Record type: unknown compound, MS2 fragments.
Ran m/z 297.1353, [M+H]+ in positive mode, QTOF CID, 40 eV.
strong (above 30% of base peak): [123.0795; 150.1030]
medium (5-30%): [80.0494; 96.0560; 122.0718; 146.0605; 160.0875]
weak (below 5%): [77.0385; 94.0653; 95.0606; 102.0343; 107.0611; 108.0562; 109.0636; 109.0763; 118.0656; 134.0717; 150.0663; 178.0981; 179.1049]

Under [M+H]+, neutral M equals 297.1353 - 1.0073 = 296.1280 Da.
Taking C16H16N4O2 from the 29 candidates at 10 ppm (+2.4 ppm error, RDBE 11).
My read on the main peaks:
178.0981 C9H12N3O+, loss of C7H5NO
160.0875 C9H10N3+, loss of C7H7NO2
150.1030 C8H12N3+, loss of C8H5NO2
150.0663 C7H8N3O+, loss of C9H9NO
146.0605 C9H8NO+, loss of C7H9N3O
123.0795 C8H11O+, loss of C8H6N4O
122.0718 C6H8N3+, loss of C10H9NO2
107.0611 C6H7N2+, loss of C10H10N2O2
96.0560 C4H6N3+, loss of C12H11NO2
Our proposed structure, CC(Oc1ccc(C#N)cc1)C(=O)Nc1cc(C2CC2)n[nH]1, matches the formula C16H16N4O2.
